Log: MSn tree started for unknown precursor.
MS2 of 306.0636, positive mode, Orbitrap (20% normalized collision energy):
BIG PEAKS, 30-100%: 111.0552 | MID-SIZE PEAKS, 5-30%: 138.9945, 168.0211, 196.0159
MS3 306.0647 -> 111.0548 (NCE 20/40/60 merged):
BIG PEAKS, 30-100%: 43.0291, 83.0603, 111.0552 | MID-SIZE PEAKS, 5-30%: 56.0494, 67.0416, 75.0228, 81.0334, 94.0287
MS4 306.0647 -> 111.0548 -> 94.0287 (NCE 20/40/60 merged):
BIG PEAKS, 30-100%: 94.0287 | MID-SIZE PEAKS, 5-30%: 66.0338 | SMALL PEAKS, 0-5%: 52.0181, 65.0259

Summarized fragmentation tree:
C14H13ClN3O3+ -(C9H6ClNO2)-> C5H7N2O+ -(H3N)-> C5H4NO+
adduct	[M+H]+
formula	C14H12ClN3O3
smiles	O=C(CNC(=O)c1ccc(Cl)cc1)NN=Cc1ccoc1
